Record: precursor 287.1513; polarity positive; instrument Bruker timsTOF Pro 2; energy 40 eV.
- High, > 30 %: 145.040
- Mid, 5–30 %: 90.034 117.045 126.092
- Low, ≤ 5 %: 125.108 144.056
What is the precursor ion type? [M+H]+
Chemical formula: C15H18N4O2
Which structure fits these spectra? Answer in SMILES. CC(CN1CCCC1=O)NC(=O)c1cccc2cn[nH]c12
